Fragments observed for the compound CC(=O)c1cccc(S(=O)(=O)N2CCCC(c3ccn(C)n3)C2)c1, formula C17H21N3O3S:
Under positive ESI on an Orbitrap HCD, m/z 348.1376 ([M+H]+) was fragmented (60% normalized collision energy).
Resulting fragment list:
**above 30% of base peak** 82.0282, 95.0600 [C5H7N2+], 96.0678 [C5H8N2+], 109.0756 [C6H9N2+], 124.0751
**5-30%** 57.0570 [C3H7N+], 91.0538 [C7H7+], 119.0487 [C8H7O+], 122.0834 [C7H10N2+], 137.0593, 149.1070 [C9H13N2+], 183.0582
